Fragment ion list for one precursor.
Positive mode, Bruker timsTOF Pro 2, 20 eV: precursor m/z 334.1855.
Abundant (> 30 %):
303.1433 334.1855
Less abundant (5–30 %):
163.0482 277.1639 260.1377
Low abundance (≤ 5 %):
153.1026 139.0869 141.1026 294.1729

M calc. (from [M+H]+): 334.1855 - 1.0073 = 333.1782 Da
Elemental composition C14H22F3N5O (+1.7 ppm, RDBE 5), picked from 24 formulas within 10 ppm.
Main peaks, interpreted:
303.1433 C13H18F3N4O+, loss of methylamine (CH5N)
277.1639 C12H20F3N4+, loss of C2H3NO
260.1377 C12H17F3N3+, loss of C2H6N2O
163.0482 C6H6F3N2+, loss of C8H17N3O
153.1026 C8H13N2O+, loss of C6H10F3N3
Bond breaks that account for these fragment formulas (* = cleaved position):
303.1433 *C(=O)NCC1CCCCN1Cc1cc(C(F)(F)F)nn1C
277.1639 *NCC1CCCCN1Cc1cc(C(F)(F)F)nn1C
260.1377 *CC1CCCCN1Cc1cc(C(F)(F)F)nn1C
163.0482 *Cc1cc(C(F)(F)F)nn1C
Spectrum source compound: CNC(=O)NCC1CCCCN1Cc1cc(C(F)(F)F)nn1C, C14H22F3N5O.
